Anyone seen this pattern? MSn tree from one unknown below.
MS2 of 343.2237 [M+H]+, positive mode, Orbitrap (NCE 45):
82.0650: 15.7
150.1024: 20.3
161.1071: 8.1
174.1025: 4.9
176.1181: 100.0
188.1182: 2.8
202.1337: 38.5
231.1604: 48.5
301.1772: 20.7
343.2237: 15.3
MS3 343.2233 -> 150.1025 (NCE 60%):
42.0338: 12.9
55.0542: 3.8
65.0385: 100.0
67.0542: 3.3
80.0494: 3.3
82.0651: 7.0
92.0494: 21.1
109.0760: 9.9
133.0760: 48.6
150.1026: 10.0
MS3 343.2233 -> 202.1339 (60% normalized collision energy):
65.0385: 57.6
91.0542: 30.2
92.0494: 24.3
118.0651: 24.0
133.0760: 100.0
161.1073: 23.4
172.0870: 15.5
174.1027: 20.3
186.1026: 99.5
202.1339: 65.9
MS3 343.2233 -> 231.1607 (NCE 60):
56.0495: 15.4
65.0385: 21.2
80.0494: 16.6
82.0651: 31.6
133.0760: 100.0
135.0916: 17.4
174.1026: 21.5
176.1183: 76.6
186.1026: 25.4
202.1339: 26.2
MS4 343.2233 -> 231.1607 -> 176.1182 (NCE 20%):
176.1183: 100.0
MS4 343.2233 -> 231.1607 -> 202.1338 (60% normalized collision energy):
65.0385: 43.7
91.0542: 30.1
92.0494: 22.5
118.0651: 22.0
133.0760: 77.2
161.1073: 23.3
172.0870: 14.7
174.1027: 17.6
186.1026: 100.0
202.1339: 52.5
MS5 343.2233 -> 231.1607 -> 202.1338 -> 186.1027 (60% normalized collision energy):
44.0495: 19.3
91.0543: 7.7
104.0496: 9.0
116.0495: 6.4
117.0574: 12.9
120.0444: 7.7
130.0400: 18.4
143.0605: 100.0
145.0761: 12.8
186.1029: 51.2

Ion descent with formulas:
C18H27N6O+ -(C10H15N3O)-> C8H12N3+
C18H27N6O+ -(C6H11N3O)-> C12H16N3+
C18H27N6O+ -(C5H8N2O)-> C13H19N4+ -(C3H5N)-> C10H14N3+
C18H27N6O+ -(C5H8N2O)-> C13H19N4+ -(CH3N)-> C12H16N3+ -(CH4)-> C11H12N3+
Formula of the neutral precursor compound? C18H26N6O
What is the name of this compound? 1-{2-methyl-5H,6H,7H-cyclopenta[d]pyrimidin-4-yl}-4-{[3-(propan-2-yl)-1,2,4-oxadiazol-5-yl]methyl}piperazine
Elucidated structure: Cc1nc2c(c(N3CCN(Cc4nc(C(C)C)no4)CC3)n1)CCC2
